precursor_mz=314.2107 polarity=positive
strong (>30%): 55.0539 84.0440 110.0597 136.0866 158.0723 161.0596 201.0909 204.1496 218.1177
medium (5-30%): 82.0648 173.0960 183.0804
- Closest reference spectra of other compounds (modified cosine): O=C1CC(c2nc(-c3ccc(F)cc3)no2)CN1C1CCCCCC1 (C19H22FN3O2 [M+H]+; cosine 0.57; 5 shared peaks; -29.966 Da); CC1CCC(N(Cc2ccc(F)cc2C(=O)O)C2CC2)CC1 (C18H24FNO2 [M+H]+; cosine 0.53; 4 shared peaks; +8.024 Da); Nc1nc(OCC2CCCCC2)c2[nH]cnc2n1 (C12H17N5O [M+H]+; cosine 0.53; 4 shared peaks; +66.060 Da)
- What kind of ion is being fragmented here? [M+H]+
- Formulas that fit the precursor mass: C15H27F4NO (+1.7 ppm), C20H27NO2 (-2.4 ppm), C11H29FN5O2P (-2.8 ppm); 8 CHNOPSFCl formulas within 5 ppm
- Which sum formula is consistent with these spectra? C20H27NO2
- What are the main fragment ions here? 218.1177 C13H16NO2+; 201.0909 C13H13O2+; 183.0804 C13H11O+; 161.0596 C10H9O2+; 158.0723 C11H10O+; 110.0597 C6H8NO+; 84.0440 C4H6NO+; 55.0539 C4H7+
- Substructures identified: ketone; methoxy; benzene ring
- Structure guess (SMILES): COc1ccc(C2CC(=O)C=C(NC3CCCCCC3)C2)cc1
- Which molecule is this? 3-(cycloheptylamino)-5-(4-methoxyphenyl)cyclohex-2-en-1-one
- Which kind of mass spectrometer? Orbitrap ID-X
- CE: NCE 60%
